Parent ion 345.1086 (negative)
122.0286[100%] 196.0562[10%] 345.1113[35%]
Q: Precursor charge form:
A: [M-H]-
Q: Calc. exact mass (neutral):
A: 346.1163
Q: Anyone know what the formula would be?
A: C15H20F2N2O3S
Q: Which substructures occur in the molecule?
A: amide, sulfonamide, benzene ring, pyrrolidine
Q: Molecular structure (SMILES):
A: CC(C)NS(=O)(=O)C1CCN(C(=O)c2ccc(C(F)F)cc2)C1
Q: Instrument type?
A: Bruker timsTOF Pro 2
Q: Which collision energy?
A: stepped 20/40/60 eV
Q: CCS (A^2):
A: 196.2
